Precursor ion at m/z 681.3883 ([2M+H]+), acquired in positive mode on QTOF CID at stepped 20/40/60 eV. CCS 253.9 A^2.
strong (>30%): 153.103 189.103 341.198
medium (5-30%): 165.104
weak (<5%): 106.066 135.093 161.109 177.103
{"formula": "C19H24N4O2", "precursor_ion": "C38H49N8O4+", "smiles": "Cn1cc(C2OCCC2CNC2CCN(c3ccccc3)C2=O)cn1", "name": "3-({[2-(1-methyl-1H-pyrazol-4-yl)oxolan-3-yl]methyl}amino)-1-phenylpyrrolidin-2-one"}
